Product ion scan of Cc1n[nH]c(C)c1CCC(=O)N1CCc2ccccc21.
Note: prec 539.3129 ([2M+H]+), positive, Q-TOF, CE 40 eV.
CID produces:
- 109.077,15 "C6H9N2+"
- 120.080,9
- 151.089,18 "C8H11N2O+"
- 270.161,100 "C16H20N3O+"
